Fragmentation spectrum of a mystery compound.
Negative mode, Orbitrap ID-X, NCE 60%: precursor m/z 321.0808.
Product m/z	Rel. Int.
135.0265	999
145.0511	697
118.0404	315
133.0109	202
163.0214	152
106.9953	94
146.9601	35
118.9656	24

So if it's [M-H]-, the molecule itself is 321.0808 + 1.0073 = 322.0881 Da.
Candidates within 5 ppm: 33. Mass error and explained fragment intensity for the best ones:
C9H18N6O3S2 -0.3 ppm, 70%
C12H14F4N4S +1.7 ppm, 92%
C17H14N4OS -2.3 ppm, 98%
C10H11FN10S +2.4 ppm, 92%
C9H16ClFN8S -3.2 ppm, 98%
Tied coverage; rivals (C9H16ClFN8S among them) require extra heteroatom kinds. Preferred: C17H14N4OS, -2.3 ppm, RDBE 13.
Working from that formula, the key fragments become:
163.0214 C9H7OS-, loss of C8H6N4
145.0511 C7H5N4-, loss of C10H8OS
135.0265 C8H7S-, loss of C9H6N4O
133.0109 C8H5S-, loss of C9H8N4O
106.9953 C6H3S-, loss of C11H10N4O
The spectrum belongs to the C17H14N4OS compound n1cccc2c(NCC(c3ccsc3)c3ccco3)ncnc12.
